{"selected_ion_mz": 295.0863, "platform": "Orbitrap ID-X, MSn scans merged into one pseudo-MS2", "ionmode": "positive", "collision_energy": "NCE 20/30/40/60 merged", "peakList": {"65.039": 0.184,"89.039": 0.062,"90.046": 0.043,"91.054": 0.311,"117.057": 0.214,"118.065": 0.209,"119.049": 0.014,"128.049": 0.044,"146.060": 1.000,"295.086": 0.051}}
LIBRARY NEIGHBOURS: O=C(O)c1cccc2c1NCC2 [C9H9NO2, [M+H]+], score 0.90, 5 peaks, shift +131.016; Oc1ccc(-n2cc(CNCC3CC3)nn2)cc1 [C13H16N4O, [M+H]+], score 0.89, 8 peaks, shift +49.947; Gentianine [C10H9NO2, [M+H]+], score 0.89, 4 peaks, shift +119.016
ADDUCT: [M+H]+
CANDIDATE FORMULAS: C12H20ClO4P (+0.9 ppm), C12H14N4O3S (+1.2 ppm), C11H16ClFN2O4 (+2.6 ppm), C14H15ClF4 (-2.8 ppm); 26 CHNOPSFCl formulas within 5 ppm
FORMULA: C12H14N4O3S
SMILES: O=S(=O)(NCc1cn(-c2ccc(O)cc2)nn1)C1CC1
